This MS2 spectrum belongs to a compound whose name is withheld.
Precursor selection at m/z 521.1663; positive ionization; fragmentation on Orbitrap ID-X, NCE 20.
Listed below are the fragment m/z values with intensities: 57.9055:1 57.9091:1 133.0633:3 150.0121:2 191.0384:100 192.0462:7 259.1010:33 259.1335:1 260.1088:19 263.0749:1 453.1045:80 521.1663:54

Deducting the [M+H]+ adduct from the precursor gives 521.1663 - 1.0073 = 520.1590 Da.
Taking C27H28N4O3S2 from the 257 candidates at 5 ppm (-2.4 ppm error, RDBE 16).
Observed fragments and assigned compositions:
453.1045 C22H21N4O3S2+, loss of C5H8
259.1010 C13H15N4S+, loss of C14H14O3S
192.0462 C8H8N4S+, loss of C19H21O3S
191.0384 C8H7N4S+, loss of C19H22O3S
Putative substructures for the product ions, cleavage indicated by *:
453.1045 *Sc1nnc(COc2ccc(-c3ccc(S(C)(=O)=O)cc3)c(C)c2)n1-c1cccnc1
259.1010 *Cc1nnc(SC2CCCC2)n1-c1cccnc1
192.0462 *Cc1nnc(S*)n1-c1cccnc1
191.0384 *Cc1nnc(S*)n1-c1cccnc1
With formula C27H28N4O3S2, the structure that explains the spectrum is Cc1cc(OCc2nnc(SC3CCCC3)n2-c2cccnc2)ccc1-c1ccc(S(C)(=O)=O)cc1.
